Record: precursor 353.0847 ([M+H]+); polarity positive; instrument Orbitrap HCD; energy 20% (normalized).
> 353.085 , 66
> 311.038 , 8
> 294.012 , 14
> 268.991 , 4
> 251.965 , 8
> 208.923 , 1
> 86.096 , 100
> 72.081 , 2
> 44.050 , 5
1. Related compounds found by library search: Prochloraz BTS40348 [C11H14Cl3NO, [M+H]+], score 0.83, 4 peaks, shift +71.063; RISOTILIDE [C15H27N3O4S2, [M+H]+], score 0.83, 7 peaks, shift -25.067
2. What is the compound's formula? C14H22Cl2N2O2S
3. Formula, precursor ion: C14H23Cl2N2O2S+
4. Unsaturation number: 4
5. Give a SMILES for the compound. CC(C)NCCN(C(C)C)S(=O)(=O)c1ccc(Cl)cc1Cl
